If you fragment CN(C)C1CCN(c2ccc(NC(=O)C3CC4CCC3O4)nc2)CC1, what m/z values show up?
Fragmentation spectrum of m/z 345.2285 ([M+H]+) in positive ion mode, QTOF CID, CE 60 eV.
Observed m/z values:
# dominant [30-100%]
176.1189 / 133.0764 / 122.0717
# intermediate [5-30%]
159.0924 / 148.0510 / 106.0647 / 79.0542 / 77.0387
Collision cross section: 194.1
